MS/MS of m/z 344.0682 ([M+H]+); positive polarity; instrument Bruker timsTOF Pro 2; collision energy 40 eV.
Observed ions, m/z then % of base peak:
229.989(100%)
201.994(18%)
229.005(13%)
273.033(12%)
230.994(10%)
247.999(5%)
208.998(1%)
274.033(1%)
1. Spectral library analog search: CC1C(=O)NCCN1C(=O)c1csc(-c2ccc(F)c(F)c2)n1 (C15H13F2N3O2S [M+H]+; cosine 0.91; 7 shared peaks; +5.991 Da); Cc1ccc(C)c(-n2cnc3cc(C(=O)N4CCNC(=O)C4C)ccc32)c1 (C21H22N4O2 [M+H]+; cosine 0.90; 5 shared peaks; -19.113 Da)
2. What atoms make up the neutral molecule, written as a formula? C14H12F3N3O2S
3. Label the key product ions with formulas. 229.989 C9H3F3NOS+; 229.005 C9H4F3N2S+; 201.994 C8H3F3NS+
4. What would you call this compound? 3-methyl-4-[2-(trifluoromethyl)-1,3-benzothiazole-4-carbonyl]piperazin-2-one
5. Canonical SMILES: CC1C(=O)NCCN1C(=O)c1cccc2sc(C(F)(F)F)nc12
